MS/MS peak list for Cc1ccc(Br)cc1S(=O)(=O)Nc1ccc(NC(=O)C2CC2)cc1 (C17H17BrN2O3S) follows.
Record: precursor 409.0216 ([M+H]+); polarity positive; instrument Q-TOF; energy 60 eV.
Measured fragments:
69.0332	58
80.0496	97
107.0607	999
108.0692	78
